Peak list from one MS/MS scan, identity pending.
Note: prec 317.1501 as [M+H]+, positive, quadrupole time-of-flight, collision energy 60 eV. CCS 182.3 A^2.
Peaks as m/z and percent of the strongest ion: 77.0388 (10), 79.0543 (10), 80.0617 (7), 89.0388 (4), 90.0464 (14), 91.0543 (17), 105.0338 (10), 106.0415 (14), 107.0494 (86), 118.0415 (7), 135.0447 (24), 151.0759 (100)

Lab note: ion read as [M+H]+, so M = 317.1501 - 1.0073 = 316.1428 Da.
Formula: C17H20N2O4, +1.6 ppm, RDBE 9 (one of 46 candidates at 10 ppm).
Proposed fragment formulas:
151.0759 C9H11O2+, loss of C8H10N2O2
135.0447 C8H7O2+, loss of C9H14N2O2
107.0494 C7H7O+, loss of C10H14N2O3; hydroxybenzyl
106.0415 C7H6O+, loss of C10H15N2O3
105.0338 C7H5O+, loss of C10H16N2O3
91.0543 C7H7+, loss of C10H14N2O4; benzyl/tropylium
90.0464 C7H6+, loss of C10H15N2O4
79.0543 C6H7+, loss of C11H14N2O4
77.0388 C6H5+, loss of C11H16N2O4; phenyl
Substructure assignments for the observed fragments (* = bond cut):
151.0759 *Cc1ccc(OC)c(OC)c1
135.0447 *c1ccc(OC)c(OC)c1
Solution: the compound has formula C17H20N2O4 and SMILES CCOC(=O)c1ccc(NCc2ccc(OC)c(OC)c2)cn1.
